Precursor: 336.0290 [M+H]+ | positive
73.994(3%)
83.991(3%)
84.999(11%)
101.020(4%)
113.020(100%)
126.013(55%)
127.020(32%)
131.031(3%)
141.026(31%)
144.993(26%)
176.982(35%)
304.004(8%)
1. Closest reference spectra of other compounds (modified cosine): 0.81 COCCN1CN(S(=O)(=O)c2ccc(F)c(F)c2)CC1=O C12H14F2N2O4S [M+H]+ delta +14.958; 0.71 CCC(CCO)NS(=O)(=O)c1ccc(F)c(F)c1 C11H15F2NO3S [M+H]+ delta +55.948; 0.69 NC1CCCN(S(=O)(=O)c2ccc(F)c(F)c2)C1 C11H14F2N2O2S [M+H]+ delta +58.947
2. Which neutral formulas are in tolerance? C9H11ClF4N3O2P (+1.1 ppm), C11H11F2N3O3S2 (+2.2 ppm), C7H7F5N5O3P (+3.2 ppm), C8H11Cl2N9S (-5.4 ppm); 99 CHNOPSFCl formulas within 10 ppm
3. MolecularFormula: C11H11F2N3O3S2
4. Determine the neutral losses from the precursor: CH4O (methanol) to 304.004
5. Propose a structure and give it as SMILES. COC(C)c1nsc(NS(=O)(=O)c2ccc(F)c(F)c2)n1
6. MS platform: Bruker timsTOF Pro 2
7. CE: 40 eV
8. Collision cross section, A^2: 168.8
